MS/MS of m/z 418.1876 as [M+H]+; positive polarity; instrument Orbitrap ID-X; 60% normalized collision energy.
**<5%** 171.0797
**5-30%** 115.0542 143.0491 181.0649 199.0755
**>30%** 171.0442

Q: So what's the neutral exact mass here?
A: 417.1801
Q: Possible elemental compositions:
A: C23H23N5O3 (+0.6 ppm), C18H26F3N5OS (-1.7 ppm), C19H31NO7S (-4.3 ppm); 57 CHNOPSFCl formulas within 5 ppm
Q: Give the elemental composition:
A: C23H23N5O3
Q: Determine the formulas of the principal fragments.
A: 199.0755 C13H11O2+, 181.0649 C13H9O+, 171.0442 C11H7O2+, 143.0491 C10H7O+, 115.0542 C9H7+
Q: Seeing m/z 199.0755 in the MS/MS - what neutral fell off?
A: C10H13N5O
Q: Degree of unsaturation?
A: 15
Q: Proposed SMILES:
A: CCOc1ccc2ccccc2c1C(=O)Nc1cc(C)nn1-c1nc(=O)cc(CC)[nH]1
